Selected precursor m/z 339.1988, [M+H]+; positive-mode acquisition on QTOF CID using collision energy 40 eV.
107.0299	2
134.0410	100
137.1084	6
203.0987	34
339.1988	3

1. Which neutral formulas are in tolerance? C20H23FN4 (+2.5 ppm), C19H28ClFN2 (-2.9 ppm), C14H28ClFN4O2 (+9.0 ppm); 31 CHNOPSFCl formulas within 10 ppm
2. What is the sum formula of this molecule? C20H23FN4
3. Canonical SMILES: Cc1nc2c(n1C1CCN(Cc3cc(C#N)ccc3F)C1)CCCC2
